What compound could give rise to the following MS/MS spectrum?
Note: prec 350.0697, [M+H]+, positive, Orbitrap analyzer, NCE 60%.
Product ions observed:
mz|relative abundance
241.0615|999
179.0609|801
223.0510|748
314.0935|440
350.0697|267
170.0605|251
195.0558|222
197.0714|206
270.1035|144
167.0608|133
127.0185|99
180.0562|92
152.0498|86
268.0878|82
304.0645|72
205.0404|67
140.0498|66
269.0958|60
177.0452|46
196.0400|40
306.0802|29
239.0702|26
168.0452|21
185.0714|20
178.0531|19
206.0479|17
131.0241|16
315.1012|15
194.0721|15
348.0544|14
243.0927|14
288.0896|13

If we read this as [M+H]+, the neutral should be 350.0697 - 1.0073 = 349.0624 Da.
Filtering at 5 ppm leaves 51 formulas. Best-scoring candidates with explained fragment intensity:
C10H14ClFN7O2P +1.5 ppm, 100%
C19H12ClN3O2 +1.8 ppm, 100%
C18H12N3O3P +2.3 ppm, 91%
C9H10ClF2N9O2 +2.9 ppm, 100%
C10H16N5O5PS +4.1 ppm, 87%
Candidate C19H12ClN3O2 preferred (+1.8 ppm, RDBE 15); candidates such as C9H10ClF2N9O2 achieve the same coverage only with more heteroatom kinds.
Breaking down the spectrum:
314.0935 C19H12N3O2+, loss of hydrogen chloride (ClH)
304.0645 C18H11ClN3+, loss of formic acid (or H2O + CO) (CH2O2)
270.1035 C18H12N3+, loss of CHClO2
268.0878 C18H10N3+, loss of CH3ClO2
223.0510 C13H7N2O2+, loss of C6H6ClN
205.0404 C13H5N2O+, loss of C6H8ClNO
197.0714 C12H9N2O+, loss of C7H4ClNO
195.0558 C12H7N2O+, loss of C7H6ClNO
179.0609 C12H7N2+, loss of C7H6ClNO2
Interpreted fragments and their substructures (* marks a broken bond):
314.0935 *c1cccc(Nc2nc3cc(C(=O)O)ccc3c3cnccc23)c1
304.0645 *c1ccc2c(c1)nc(Nc1cccc(Cl)c1)c1ccncc12
270.1035 *c1cccc(Nc2nc3cc(*)ccc3c3cnccc23)c1
268.0878 *c1cccc(Nc2nc3cc(*)ccc3c3cnccc23)c1
Here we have Silmitasertib, C19H12ClN3O2, whose SMILES is c1cc2c(Nc3cccc(Cl)c3)nc3cc(C(=O)O)ccc3c2cn1.
Assign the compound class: Naphthyridines
